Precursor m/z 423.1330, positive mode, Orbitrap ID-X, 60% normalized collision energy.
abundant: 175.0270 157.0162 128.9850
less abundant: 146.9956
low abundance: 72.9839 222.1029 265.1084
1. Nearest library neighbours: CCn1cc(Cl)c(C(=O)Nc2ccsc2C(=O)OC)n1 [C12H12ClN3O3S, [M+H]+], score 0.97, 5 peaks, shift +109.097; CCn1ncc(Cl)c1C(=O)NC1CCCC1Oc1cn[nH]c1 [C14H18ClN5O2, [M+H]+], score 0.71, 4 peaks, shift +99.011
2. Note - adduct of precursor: [M+H]+
3. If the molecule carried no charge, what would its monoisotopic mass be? 422.1258
4. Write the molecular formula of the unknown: C21H19ClN6O2
5. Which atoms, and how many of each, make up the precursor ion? C21H20ClN6O2+
6. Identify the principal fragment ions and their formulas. 157.0162 C6H6ClN2O+; 128.9850 C4H2ClN2O+
7. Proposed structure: CCn1cc(Cl)c(C(=O)N2CCc3c(nc4cc(-c5ccccc5)[nH]n4c3=O)C2)n1
